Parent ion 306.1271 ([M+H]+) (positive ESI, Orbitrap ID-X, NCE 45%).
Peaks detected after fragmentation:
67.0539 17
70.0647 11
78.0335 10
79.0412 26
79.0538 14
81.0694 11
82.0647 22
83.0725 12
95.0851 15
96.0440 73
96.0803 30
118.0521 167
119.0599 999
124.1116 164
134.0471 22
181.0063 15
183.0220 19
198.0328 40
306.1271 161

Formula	C15H19N3O2S
Smiles	O=S(=O)(c1cnc2ccccn12)N1CCCC(C2CC2)C1
